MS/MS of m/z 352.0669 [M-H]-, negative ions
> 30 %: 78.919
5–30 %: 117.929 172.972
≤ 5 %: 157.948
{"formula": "C15H20BrN3O2", "precursor_ion": "C15H19BrN3O2-", "smiles": "CCc1n[nH]c(C(=O)N2CC3(CCCO3)C2C2CC2)c1Br", "instrument": "Bruker timsTOF Pro 2", "collision_energy": "60 eV", "ccs": "178.1"}
